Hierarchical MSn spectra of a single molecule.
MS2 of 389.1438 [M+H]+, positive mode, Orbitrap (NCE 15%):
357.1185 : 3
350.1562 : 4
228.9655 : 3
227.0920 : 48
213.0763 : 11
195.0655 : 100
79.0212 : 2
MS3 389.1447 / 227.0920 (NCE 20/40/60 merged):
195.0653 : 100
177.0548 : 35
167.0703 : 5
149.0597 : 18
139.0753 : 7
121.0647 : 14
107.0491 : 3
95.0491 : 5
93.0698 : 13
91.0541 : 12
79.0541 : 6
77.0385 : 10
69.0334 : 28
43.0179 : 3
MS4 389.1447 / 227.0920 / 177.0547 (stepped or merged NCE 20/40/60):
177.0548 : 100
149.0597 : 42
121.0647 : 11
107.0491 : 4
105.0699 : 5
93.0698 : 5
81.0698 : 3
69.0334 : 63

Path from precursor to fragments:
C17H25O10+, minus C6H10O5 gives C11H15O5+, minus CH6O2 gives C10H9O3+
{"formula": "C17H24O10", "class": "Lipids and lipid-like molecules > Prenol lipids > Terpene glycosides", "smiles": "COC(=O)C1=COC(OC2OC(CO)C(O)C(O)C2O)C2C(C)CC(=O)C12", "name": "Verbenalin"}
